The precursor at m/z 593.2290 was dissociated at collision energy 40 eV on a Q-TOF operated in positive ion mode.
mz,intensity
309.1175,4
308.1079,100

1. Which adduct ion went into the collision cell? [2M+Na]+
2. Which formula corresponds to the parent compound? C11H18F3NO4
